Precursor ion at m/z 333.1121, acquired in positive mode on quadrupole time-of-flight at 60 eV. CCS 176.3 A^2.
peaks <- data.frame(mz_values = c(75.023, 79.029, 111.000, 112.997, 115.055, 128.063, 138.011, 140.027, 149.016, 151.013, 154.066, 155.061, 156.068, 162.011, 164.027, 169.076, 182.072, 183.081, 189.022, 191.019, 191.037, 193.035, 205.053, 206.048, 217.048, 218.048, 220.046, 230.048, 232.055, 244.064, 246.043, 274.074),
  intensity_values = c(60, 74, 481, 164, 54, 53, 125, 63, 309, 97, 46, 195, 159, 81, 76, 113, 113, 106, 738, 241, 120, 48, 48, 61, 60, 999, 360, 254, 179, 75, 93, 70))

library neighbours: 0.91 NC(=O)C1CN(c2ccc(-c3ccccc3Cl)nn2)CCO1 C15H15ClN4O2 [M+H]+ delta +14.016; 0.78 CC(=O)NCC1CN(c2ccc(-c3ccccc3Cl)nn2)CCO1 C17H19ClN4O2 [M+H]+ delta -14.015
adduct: [M+H]+
neutral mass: 332.1040
formula: C16H17ClN4O2
rdbe: 10
groups: amide, benzene ring, morpholine, aryl chloride
smiles: CNC(=O)C1CN(c2ccc(-c3ccccc3Cl)nn2)CCO1
